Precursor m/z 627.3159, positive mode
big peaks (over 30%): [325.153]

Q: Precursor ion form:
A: [2M+Na]+
Q: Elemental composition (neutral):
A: C17H22N2O3
Q: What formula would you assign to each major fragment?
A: 325.153 C17H22N2NaO3+
Q: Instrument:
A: Bruker timsTOF Pro 2
Q: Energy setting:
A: 60 eV
Q: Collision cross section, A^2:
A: 253.0
